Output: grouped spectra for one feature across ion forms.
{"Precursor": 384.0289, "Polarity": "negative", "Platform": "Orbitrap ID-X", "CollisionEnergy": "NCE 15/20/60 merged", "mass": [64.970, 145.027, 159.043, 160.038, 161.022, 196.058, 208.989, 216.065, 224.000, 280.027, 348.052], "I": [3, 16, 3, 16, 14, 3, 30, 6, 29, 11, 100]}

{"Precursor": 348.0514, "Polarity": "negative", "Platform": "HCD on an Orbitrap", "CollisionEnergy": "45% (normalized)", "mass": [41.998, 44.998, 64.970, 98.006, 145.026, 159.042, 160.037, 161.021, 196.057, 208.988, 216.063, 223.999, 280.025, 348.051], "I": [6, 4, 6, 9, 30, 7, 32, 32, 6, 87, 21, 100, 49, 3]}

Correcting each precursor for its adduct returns 349.0595 from 384.0289 as [M+Cl]-; 349.0587 from 348.0514 as [M-H]-.
Which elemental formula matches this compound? C14H14F3NO4S
Note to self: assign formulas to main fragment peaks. from the [M+Cl]- precursor, 348.052 C14H13F3NO4S-, 280.027 C10H9F3NO3S-, 224.000 C7H5F3NO2S-, 208.989 C7H4F3O2S-, 145.027 C7H4F3-
What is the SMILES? CC(O)(CNS(=O)(=O)c1ccc(C(F)(F)F)cc1)c1ccco1
